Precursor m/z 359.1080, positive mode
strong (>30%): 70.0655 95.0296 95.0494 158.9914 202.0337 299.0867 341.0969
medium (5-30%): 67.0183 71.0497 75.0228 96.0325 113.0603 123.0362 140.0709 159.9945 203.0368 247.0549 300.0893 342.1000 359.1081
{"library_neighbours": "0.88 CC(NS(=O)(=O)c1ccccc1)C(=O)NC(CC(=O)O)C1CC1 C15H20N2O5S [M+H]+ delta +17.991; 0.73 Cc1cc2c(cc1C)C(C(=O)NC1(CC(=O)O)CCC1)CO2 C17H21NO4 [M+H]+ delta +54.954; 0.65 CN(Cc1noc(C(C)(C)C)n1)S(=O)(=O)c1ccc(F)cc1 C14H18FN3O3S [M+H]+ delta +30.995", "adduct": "[M+H]+", "candidate_formulas": "C10H23ClN6O2S2 (-1.5 ppm), C19H14N6S (+1.8 ppm), C15H19FN2O5S (+2.4 ppm), C10H19F5N2O4S (+6.0 ppm); 116 CHNOPSFCl formulas within 10 ppm", "formula": "C15H19FN2O5S", "precursor_ion": "C15H20FN2O5S+", "rdbe": "7", "smiles": "CC(NS(=O)(=O)c1ccc(F)cc1)C(=O)NC1(CC(=O)O)CCC1", "instrument": "Bruker timsTOF Pro 2", "collision_energy": "stepped 20/40/60 eV", "ccs": "178.6"}
